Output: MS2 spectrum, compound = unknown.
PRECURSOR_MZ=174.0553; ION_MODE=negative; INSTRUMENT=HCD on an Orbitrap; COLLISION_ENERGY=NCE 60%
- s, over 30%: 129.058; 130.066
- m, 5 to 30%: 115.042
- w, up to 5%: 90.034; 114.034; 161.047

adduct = [M-H]-
neutral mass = 175.0633
precursor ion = C10H8NO2-
fragments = 130.066 C9H8N-, 129.058 C9H7N-, 115.042 C8H5N-
neutral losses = CO2 (carbon dioxide) to 130.066
formula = C10H9NO2
rdbe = 7
groups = carboxylic acid; benzene ring; indole
smiles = Cc1cccc2[nH]c(C(=O)O)cc12
